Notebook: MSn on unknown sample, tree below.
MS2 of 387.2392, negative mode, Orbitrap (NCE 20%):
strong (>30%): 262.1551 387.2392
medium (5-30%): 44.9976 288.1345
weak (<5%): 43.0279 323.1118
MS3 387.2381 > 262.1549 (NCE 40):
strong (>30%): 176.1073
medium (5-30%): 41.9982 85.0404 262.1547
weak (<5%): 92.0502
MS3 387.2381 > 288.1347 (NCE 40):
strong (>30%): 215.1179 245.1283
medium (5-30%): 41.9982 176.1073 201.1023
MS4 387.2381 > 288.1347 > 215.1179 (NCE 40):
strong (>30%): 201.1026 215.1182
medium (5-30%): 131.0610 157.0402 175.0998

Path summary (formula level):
C21H31N4O3- -(C7H11NO)-> C14H20N3O2-
C21H31N4O3- -(C6H13N)-> C15H18N3O3- -(C2H3NO2)-> C13H15N2O-
Adduct: [M-H]-
Formula: C21H32N4O3
Smiles: CC(C)(C)C(=O)Nc1ccc(C(=O)NCCNC(=O)NC2CCCCC2)cc1
